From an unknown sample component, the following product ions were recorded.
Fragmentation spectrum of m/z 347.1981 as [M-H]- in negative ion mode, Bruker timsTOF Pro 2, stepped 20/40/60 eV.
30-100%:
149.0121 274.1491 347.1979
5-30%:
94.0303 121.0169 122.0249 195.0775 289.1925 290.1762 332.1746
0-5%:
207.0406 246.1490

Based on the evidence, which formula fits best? C19H28N2O4. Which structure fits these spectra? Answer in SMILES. COc1ccc(NC(=O)CC(C)C2CCCCC2)cc1OCC(N)=O.
